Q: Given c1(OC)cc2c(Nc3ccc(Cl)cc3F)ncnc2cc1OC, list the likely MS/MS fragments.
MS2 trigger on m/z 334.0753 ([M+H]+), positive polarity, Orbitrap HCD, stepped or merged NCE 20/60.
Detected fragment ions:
241.040:3 242.048:3 270.043:3 273.047:5 289.042:4 290.050:18 298.038:3 318.044:54 319.052:2 334.075:100
